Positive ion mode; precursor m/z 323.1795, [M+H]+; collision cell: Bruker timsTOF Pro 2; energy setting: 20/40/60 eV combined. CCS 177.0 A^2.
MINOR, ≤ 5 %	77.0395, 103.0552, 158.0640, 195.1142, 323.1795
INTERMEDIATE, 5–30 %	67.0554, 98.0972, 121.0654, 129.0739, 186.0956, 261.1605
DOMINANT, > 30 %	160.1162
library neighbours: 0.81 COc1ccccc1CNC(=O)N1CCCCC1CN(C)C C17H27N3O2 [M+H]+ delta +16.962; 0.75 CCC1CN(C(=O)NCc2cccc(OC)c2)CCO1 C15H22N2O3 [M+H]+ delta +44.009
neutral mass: 322.1715
formula: C17H26N2O2S
fragments: 186.0956 C9H16NOS+; 160.1162 C8H18NS+; 98.0972 C6H12N+
diagnostic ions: 77.0395 = phenyl
smiles: N(CCc1ccc(O)cc1)C(=O)N(C)C1CCC(SCC)C1
